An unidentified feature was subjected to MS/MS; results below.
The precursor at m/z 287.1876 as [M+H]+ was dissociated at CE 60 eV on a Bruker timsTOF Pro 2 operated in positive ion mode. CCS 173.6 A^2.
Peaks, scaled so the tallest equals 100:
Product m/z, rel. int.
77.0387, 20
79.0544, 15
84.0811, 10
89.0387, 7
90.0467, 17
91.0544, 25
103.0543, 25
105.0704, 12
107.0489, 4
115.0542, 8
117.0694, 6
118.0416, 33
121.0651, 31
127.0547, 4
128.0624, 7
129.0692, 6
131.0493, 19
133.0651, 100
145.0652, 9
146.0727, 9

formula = C16H22N4O
name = 4-(4-methoxyphenyl)-1-[2-(1H-1,2,4-triazol-1-yl)ethyl]piperidine
smiles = COc1ccc(C2CCN(CCn3cncn3)CC2)cc1
